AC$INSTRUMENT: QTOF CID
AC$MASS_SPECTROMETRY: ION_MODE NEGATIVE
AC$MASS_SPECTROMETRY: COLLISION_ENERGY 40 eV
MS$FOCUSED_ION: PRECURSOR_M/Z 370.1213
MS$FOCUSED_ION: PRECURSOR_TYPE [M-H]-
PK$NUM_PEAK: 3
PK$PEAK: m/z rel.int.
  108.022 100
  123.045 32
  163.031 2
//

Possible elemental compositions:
C19H18FN3O4 (+1.2 ppm), C13H22N7O2PS (-2.0 ppm), C16H22ClF4NO2 (+2.8 ppm), C19H18F5NO (-6.1 ppm), C15H20F2N5O2P (-9.9 ppm); 97 CHNOPSFCl formulas within 10 ppm
Best-fit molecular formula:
C19H18FN3O4
Fragment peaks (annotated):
123.045 C7H7O2-
Suggested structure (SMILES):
Fc1ccc2c(=O)n(CC(=O)NCCOc3ccccc3OC)cnc2c1
